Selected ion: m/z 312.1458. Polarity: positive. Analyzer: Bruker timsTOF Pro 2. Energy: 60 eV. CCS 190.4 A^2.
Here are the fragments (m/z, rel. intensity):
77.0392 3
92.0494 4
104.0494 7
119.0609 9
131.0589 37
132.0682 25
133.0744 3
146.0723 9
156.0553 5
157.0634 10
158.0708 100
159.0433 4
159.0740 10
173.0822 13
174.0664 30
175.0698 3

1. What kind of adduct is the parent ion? [M+H]+
2. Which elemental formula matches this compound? C16H17N5O2
3. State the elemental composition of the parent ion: C16H18N5O2+
4. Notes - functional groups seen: amide, benzene ring, imidazole
5. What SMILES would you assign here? Cc1cc(-c2noc(CC(=O)NCC3CC3)n2)cc2nc[nH]c12
